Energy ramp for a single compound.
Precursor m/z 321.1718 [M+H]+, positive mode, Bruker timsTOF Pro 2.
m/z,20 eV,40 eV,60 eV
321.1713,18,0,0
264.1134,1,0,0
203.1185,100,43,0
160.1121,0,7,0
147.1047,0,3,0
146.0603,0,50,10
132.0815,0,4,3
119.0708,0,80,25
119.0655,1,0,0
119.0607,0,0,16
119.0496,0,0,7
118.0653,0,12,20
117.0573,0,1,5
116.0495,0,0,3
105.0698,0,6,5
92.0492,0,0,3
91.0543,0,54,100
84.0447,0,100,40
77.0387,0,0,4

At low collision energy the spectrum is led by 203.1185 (C12H15N2O+); at high energy, 91.0543 (C7H7+) takes over.
FRAGMENTS: 203.1185 C12H15N2O+, 146.0603 C9H8NO+, 119.0607 C7H7N2+, 118.0653 C8H8N+, 91.0543 C7H7+, 84.0447 C4H6NO+
FORMULA: C19H20N4O
SMILES: O=C(NCc1ccc(Cn2cnc3ccccc32)cc1)N1CCC1
